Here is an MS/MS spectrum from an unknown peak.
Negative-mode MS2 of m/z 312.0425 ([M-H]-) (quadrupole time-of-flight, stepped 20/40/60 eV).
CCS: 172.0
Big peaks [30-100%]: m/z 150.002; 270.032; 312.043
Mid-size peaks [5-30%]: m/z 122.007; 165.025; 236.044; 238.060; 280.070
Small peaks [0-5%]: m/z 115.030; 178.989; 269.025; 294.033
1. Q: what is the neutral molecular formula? C13H10F3N3OS
2. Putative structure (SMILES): CC(=O)Nc1ccc(Sc2nccc(C(F)(F)F)n2)cc1
